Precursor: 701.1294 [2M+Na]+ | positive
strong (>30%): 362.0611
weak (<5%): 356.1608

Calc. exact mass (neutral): 339.0711. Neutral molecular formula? C14H17N3O3S2. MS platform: Bruker timsTOF Pro 2. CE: 40 eV. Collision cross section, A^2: 255.1.
